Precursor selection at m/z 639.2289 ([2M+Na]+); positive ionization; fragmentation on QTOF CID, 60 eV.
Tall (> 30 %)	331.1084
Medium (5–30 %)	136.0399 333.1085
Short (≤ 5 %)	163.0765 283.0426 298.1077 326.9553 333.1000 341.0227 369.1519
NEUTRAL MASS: 308.1195
FORMULA: C15H20N2O3S
FRAGMENTS: 331.1084 C15H20N2NaO3S+
SMILES: CC(NC(=O)N1CCSCC1)c1ccc2c(c1)OCCO2
